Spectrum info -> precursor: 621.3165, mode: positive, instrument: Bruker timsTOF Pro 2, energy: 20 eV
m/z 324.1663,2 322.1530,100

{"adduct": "[2M+Na]+", "formula": "C17H21N3O2", "fragments": "322.1530 C17H21N3NaO2+", "rdbe": "9"}
